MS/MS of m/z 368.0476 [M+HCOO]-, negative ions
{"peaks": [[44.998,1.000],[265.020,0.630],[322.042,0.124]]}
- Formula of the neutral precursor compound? C14H14ClN3O2S
- What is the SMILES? CNC(=O)c1nc(C(=O)NCCc2ccc(Cl)cc2)cs1
- Compound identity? N4-[2-(4-CHLOROPHENYL)ETHYL]-N2-METHYL-1,3-THIAZOLE-2,4-DICARBOXAMIDE
- MS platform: Orbitrap ID-X
- CE: NCE 20
